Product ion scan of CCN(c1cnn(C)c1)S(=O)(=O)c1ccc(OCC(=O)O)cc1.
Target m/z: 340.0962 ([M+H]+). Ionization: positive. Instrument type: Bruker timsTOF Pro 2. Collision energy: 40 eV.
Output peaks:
- mz:124.088 int:10 C6H10N3+
- mz:110.072 int:100 C5H8N3+
- mz:96.056 int:2 C4H6N3+
- mz:83.062 int:8 C4H7N2+
